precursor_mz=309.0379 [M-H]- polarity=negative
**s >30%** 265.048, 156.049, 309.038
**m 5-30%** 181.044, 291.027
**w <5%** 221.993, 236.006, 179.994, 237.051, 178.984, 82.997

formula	C13H14N2O3S2
fragments	291.027 C13H11N2O2S2-; 265.048 C12H13N2OS2-; 221.993 C9H6N2OS2-; 181.044 C8H9N2OS-
groups	carboxylic acid; amide; thiophene; thiazole
smiles	CCCN(CC(=O)O)C(=O)c1csc(-c2cccs2)n1
name	2-{N-propyl-1-[2-(thiophen-2-yl)-1,3-thiazol-4-yl]formamido}acetic acid
instrument	Bruker timsTOF Pro 2
collision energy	20 eV
ccs	177.2
